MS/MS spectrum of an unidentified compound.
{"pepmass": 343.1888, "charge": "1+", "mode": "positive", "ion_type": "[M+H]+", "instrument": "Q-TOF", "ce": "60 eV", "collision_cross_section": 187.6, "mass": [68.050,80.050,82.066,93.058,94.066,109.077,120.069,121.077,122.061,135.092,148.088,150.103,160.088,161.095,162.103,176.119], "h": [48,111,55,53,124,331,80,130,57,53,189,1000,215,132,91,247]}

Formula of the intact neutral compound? C17H22N6O2. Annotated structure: Cc1noc(C2CC(=O)N(C3CN(c4nc(C)nc(C)c4C)C3)C2)n1.
